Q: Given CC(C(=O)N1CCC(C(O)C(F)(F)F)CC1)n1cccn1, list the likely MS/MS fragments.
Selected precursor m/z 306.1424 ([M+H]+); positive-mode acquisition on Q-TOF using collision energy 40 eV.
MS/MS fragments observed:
# dominant [>30%]
95.061	182.080 [C7H11F3NO+]	210.111 [C9H15F3NO+]
# intermediate [5-30%]
164.070	184.096 [C7H13F3NO+]
# minor [<5%]
136.038 [C5H5F3N+]	154.048 [C5H7F3NO+]	238.106 [C10H15F3NO2+]
